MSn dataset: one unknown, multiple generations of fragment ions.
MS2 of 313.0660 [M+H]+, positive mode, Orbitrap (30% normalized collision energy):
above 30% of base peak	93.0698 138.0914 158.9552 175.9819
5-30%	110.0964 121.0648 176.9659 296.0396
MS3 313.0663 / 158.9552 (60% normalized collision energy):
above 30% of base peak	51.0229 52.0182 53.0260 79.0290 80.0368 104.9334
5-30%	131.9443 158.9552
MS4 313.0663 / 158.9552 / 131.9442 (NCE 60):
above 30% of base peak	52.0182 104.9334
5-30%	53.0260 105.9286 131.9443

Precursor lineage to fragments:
C12H18BrN4O+, minus C8H14N2O gives C4H4BrN2+, minus CHN gives C3H3BrN+
- Which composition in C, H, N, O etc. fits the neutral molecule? C12H17BrN4O
- Title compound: rac-(1R,5R,6S)-6-amino-N-[(4-bromo-1H-pyrazol-5-yl)methyl]bicyclo[3.2.0]heptane-3-carboxamide
- Elucidated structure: NC1CC2CC(C(=O)NCc3[nH]ncc3Br)CC12
